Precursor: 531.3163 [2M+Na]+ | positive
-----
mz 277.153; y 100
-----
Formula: C13H22N2O3. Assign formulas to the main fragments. 277.153 C13H22N2NaO3+. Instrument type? Bruker timsTOF Pro 2. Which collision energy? 40 eV. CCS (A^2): 220.2.
